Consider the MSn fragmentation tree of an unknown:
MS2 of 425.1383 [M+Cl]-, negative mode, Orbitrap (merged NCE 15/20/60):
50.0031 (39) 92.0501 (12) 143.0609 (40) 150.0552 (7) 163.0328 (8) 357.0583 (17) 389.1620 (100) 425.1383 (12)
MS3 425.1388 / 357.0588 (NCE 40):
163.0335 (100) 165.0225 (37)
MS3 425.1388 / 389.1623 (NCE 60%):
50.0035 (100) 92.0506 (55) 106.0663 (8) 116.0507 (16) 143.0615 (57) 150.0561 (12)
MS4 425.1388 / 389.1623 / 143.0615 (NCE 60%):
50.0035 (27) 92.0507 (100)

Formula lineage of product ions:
C22H22ClN4O3-, minus ClH gives C22H21N4O3-, minus C13H14N2O3 gives C9H7N2-
Q: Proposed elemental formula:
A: C22H22N4O3
Q: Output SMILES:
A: C(=O)(Nc1cccc(C(=O)N2CCOCC2)c1C)c1cnn(-c2ccccc2)c1
